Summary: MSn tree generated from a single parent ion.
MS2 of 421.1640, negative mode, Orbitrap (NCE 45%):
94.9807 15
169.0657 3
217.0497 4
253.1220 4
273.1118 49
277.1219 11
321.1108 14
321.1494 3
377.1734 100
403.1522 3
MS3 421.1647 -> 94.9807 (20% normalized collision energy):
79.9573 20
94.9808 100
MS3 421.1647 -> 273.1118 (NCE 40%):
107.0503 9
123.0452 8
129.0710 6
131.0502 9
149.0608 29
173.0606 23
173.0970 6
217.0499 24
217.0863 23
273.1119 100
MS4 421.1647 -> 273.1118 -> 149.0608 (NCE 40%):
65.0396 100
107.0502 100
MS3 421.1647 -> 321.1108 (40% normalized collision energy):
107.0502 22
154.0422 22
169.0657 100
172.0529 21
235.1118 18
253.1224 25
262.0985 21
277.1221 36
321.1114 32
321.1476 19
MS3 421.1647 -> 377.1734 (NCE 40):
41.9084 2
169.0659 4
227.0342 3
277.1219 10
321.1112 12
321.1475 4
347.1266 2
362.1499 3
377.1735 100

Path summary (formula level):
C25H25O6- -(C9H8O2)-> C16H17O4- -(C7H8O2)-> C9H9O2-
C25H25O6- -(C5H8O2)-> C20H17O4-
C25H25O6- -(CO2)-> C24H25O4-
Adduct	[M-H]-
Formula	C25H26O6
Name	3-[(7S,8S)-5-hydroxy-2,2,7,8-tetramethyl-6-oxo-7,8-dihydropyrano[3,2-g]chromen-10-yl]-3-phenylpropanoic acid
Smiles	CC1Oc2c(c(O)c3c(c2C(CC(=O)O)c2ccccc2)OC(C)(C)C=C3)C(=O)C1C
Main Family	Calophyllaceae
